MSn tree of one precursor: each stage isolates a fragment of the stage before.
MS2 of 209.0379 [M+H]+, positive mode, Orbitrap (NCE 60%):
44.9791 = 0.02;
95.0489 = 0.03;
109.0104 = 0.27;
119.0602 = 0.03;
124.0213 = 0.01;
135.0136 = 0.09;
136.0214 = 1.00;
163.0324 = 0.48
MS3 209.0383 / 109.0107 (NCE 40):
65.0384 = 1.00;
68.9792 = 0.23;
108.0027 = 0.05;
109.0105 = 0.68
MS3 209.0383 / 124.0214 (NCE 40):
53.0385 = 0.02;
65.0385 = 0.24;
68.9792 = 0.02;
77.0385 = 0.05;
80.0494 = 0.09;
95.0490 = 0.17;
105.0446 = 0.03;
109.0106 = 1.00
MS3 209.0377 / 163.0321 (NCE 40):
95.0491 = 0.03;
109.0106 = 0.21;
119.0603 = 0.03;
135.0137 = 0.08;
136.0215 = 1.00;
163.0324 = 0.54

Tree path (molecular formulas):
C9H9N2O2S+, minus CH2O2 gives C8H7N2S+
State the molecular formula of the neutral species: C9H8N2O2S. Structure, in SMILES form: O=C(O)CNc1nc2ccccc2s1.
